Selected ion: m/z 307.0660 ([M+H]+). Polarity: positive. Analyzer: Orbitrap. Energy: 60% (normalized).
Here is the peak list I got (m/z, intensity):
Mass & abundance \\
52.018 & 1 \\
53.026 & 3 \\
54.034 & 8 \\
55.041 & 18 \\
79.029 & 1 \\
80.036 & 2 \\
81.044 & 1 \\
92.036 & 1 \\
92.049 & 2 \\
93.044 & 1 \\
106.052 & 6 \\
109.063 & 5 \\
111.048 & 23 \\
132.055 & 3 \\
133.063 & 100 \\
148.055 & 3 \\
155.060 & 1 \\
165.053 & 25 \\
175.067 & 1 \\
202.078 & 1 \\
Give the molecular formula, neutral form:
C13H11FN4O2S
Resolved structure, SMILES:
c1(S(=O)(=O)Nc2ccc(F)cc2)ccc2nnc(C)n2c1
